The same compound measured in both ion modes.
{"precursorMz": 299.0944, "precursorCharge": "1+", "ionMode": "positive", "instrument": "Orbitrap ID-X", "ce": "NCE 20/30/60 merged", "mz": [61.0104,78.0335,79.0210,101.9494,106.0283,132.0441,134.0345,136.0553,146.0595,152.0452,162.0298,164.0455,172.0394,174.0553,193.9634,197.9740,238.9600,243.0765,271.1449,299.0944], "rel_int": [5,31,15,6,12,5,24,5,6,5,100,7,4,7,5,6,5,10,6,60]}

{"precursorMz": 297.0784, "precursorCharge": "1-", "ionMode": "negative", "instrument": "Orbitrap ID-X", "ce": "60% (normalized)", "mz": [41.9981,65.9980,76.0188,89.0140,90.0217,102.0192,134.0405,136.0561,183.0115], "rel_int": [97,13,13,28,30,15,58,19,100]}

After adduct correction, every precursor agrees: 298.0871 from 299.0944 as [M+H]+, 298.0857 from 297.0784 as [M-H]-.
Give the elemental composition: C15H11FN4O2
Which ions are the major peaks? from the [M-H]- precursor, 136.0561 C8H7FN-; 134.0405 C8H5FN-; 41.9981 CNO-
What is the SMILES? O=C(c1ccc2n[nH]c(=O)n2c1)N1CCc2cc(F)ccc21
